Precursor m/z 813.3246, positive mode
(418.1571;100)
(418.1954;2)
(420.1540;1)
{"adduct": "[2M+Na]+", "formula": "C22H25N3O2S", "instrument": "Bruker timsTOF Pro 2", "collision_energy": "40 eV", "ccs": "261.7"}
